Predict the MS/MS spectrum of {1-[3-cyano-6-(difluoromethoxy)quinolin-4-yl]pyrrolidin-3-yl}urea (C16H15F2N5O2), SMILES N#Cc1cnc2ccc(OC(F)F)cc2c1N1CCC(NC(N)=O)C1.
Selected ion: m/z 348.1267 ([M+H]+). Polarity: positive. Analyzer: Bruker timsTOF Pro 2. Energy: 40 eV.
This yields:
DOMINANT (over 30%): 236.064 248.064 288.093 331.101. INTERMEDIATE (5 to 30%): 70.065 85.040 113.072 181.063 198.066 220.087 221.053 221.072 221.094 250.079 261.085 271.068 277.090. MINOR (up to 5%): 180.055 238.099 303.065.
Collision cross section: 176.5
